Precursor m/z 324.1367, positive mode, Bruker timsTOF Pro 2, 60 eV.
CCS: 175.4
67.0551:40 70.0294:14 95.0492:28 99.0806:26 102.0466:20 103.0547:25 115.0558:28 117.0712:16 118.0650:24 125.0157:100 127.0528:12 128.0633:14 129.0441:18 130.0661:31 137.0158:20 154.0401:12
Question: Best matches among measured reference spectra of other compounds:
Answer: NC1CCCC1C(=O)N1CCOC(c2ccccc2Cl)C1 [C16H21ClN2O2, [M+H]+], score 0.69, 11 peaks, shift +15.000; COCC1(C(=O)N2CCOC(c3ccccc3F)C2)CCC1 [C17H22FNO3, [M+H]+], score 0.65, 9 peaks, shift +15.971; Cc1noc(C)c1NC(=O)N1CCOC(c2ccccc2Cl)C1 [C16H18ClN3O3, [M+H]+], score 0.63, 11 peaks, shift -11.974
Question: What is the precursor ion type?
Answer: [M+H]+
Question: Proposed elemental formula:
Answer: C17H22ClNO3
Question: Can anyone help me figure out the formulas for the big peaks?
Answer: 130.0661 C9H8N+; 125.0157 C7H6Cl+; 115.0558 C9H7+; 95.0492 C6H7O+; 67.0551 C5H7+
Question: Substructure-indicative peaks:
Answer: 125.0157 = chlorobenzyl
Question: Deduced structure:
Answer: COCC1(C(=O)N2CCOC(c3ccc(Cl)cc3)C2)CCC1
